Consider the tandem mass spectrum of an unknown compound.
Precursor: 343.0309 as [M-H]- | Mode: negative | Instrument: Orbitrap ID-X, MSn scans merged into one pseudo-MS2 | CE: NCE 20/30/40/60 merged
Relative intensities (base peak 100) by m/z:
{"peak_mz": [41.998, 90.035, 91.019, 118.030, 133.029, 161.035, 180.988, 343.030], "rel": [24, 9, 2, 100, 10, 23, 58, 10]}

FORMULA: C17H13ClN2O2S
NAME: 3-chloro-N'-(3-hydroxybenzylidene)-6-methyl-1-benzothiophene-2-carbohydrazide
SMILES: Cc1ccc2c(Cl)c(C(=O)NN=Cc3cccc(O)c3)sc2c1
